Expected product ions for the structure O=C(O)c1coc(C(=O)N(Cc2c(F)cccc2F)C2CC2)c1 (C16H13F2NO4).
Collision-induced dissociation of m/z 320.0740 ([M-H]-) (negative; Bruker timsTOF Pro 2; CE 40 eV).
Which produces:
93.014, 15 "C6H2F-";
113.021, 46 "C6H3F2-";
119.030, 13;
125.039, 18;
145.046, 54 "C10H6F-";
162.036, 48 "C9H5FNO-";
168.046, 81 "C11H6NO-";
172.033, 72 "C11H5FO-";
173.041, 100 "C11H6FO-";
186.036, 17;
196.040, 14;
200.028, 17;
215.038, 8 "C12H6FNO2-";
216.047, 93 "C12H7FNO2-";
234.056, 19 "C15H8NO2-";
236.072, 8 "C15H10NO2-"
